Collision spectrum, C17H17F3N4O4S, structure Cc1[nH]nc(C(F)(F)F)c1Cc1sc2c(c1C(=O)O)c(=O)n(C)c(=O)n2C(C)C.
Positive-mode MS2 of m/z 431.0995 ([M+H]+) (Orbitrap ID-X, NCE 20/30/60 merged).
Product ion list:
266.0186,28|286.0253,55|294.0142,40|304.0368,37|356.0181,28|371.0416,88 C14H10F3N4O3S+|413.0889,100 C17H16F3N4O3S+|431.0992,78 C17H18F3N4O4S+
